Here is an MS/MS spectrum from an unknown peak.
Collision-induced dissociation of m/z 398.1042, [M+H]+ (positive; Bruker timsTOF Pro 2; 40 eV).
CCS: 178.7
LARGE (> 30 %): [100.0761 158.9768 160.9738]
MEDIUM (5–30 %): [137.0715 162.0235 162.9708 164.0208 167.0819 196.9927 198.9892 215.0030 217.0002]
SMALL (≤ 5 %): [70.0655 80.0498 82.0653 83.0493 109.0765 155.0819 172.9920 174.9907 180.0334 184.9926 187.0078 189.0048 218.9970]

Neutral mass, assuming [M+H]+: 398.1042 - 1.0073 = 397.0969 Da.
Of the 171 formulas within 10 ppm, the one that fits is C18H21Cl2N3O3 (+2.3 ppm, RDBE 9).
The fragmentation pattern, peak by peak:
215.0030 C10H9Cl2O+, loss of C8H13N3O2
162.0235 C10H7Cl+, loss of C8H15ClN3O3
158.9768 C7H5Cl2+, loss of C11H17N3O3
137.0715 C7H9N2O+, loss of C11H13Cl2NO2
100.0761 C5H10NO+, loss of C13H12Cl2N2O2
The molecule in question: 4-(3,4-dichlorophenyl)-N-[4-(3-methyl-1,2,4-oxadiazol-5-yl)oxan-4-yl]butanamide (C18H21Cl2N3O3), SMILES Cc1noc(C2(NC(=O)CCCc3ccc(Cl)c(Cl)c3)CCOCC2)n1.
